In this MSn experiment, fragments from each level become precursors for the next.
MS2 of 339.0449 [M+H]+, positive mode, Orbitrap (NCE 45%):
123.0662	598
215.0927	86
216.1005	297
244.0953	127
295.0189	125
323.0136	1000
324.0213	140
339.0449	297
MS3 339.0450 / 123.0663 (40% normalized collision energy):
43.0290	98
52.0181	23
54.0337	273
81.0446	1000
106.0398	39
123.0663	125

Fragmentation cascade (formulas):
C13H16BrN4O2+, minus C8H9BrO2 gives C5H7N4+
{"formula": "C13H15BrN4O2", "smiles": "C(c1cc(Br)c(OC)c(OC)c1)c1cnc(N)nc1N"}
